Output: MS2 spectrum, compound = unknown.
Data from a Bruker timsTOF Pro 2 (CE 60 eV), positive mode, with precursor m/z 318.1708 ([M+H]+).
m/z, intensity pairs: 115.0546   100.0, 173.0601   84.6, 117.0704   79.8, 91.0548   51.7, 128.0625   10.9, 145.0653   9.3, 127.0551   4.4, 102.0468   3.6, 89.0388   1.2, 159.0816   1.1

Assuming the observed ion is [M+H]+, M is 318.1708 - 1.0073 = 317.1635 Da.
Accurate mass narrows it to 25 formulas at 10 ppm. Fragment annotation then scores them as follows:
C19H19N5 -1.6 ppm, 71%
C18H23NO4 +2.6 ppm, 98%
C16H20FN5O -5.2 ppm, 74%
C19H24FNS +6.9 ppm, 71%
C18H24ClN3 -7.4 ppm, 72%
The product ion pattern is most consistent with C18H23NO4 (mass error +2.6 ppm, RDBE 8).
My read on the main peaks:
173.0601 C11H9O2+, loss of C7H15NO2
145.0653 C10H9O+, loss of C8H15NO3
128.0625 C10H8+, loss of C8H16NO4
127.0551 C10H7+, loss of C8H17NO4
117.0704 C9H9+, loss of C9H15NO4
115.0546 C9H7+, loss of C9H17NO4
102.0468 C8H6+, loss of C10H18NO4
The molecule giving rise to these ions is c12cccc(C)c1oc(C(=O)N1CCC(O)(COC)CC1)c2C (C18H23NO4).
